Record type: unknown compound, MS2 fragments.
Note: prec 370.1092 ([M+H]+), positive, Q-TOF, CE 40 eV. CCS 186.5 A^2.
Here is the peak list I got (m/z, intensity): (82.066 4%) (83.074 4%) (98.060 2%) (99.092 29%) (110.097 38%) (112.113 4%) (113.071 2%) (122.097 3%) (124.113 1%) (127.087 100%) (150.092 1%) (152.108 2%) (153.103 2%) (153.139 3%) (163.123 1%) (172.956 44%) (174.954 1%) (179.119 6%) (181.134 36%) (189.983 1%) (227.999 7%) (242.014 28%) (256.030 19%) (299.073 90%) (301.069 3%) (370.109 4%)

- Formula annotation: C17H21Cl2N3O2
- Give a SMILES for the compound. CN1CCC(N2CCC(NC(=O)c3cc(Cl)ccc3Cl)CC2)C1=O
